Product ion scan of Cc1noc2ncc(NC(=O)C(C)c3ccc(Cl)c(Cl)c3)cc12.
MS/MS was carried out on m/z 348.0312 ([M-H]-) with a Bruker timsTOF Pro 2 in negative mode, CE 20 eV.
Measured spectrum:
160.016; 100% C7H2N3O2-
172.993; 29% C8H7Cl2-
307.005; 6%
333.009; 56% C15H9Cl2N3O2-
348.032; 72% C16H12Cl2N3O2-
Collision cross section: 184.0
